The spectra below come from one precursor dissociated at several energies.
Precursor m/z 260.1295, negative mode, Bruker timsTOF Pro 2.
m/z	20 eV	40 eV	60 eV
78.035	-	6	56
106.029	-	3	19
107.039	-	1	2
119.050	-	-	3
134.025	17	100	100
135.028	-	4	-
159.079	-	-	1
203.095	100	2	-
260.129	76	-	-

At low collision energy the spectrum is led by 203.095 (C12H13NO2-); at high energy, 134.025 (C7H4NO2-) takes over.
adduct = [M-H]-
fragments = 203.095 C12H13NO2-, 134.025 C7H4NO2-, 106.029 C6H4NO-, 78.035 C5H4N-
formula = C15H19NO3
smiles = O=C(Nc1ccc(OC2COC2)cc1)C1CCCC1
name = N-[4-(oxetan-3-yloxy)phenyl]cyclopentanecarboxamide
